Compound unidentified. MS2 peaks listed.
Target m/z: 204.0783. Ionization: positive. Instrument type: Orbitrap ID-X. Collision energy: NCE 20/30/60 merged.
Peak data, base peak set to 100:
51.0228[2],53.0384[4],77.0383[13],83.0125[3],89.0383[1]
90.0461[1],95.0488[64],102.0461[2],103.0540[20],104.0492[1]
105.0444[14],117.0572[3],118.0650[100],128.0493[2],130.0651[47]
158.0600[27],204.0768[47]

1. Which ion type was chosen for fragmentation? [M]+
2. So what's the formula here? C12H12O3
3. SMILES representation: c1(CC(=O)O)coc2cc(C)c(C)cc12
4. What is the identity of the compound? (5,6-Dimethyl-benzofuran-3-yl)-acetic acid
